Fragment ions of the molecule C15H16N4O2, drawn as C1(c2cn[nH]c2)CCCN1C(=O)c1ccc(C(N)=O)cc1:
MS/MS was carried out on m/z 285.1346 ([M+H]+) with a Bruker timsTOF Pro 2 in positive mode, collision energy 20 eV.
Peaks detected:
intense [>30%] at m/z 148.040 [C8H6NO2+] 268.108 [C15H14N3O2+].
moderate [5-30%] at m/z 121.077 [C7H9N2+] 217.098 [C12H13N2O2+].
faint [<5%] at m/z 285.135 [C15H17N4O2+].
